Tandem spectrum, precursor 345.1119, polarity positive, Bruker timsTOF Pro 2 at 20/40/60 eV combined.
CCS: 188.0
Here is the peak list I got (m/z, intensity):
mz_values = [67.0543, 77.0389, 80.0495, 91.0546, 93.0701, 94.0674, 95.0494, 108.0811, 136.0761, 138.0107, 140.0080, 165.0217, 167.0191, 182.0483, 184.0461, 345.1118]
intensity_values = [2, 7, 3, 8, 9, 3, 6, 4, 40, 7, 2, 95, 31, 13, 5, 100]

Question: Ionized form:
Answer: [M+H]+
Question: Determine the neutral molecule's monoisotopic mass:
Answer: 344.1040
Question: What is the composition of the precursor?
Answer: C17H18ClN4O2+
Question: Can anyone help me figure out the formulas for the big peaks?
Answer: 182.0483 C8H9ClN3+; 165.0217 C8H6ClN2+; 136.0761 C8H10NO+
Question: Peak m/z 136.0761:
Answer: C8H10NO+
Question: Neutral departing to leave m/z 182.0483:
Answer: C9H9NO2
Question: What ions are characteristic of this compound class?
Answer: 77.0389 = phenyl
Question: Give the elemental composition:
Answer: C17H17ClN4O2
Question: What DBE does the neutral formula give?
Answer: 11
Question: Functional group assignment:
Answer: amide; lactam; benzene ring; imidazole; aryl chloride
Question: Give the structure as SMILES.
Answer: C(=O)(NCc1nc2cc(Cl)ccc2[nH]1)C12CC3CC(C(=O)N1)C2C3
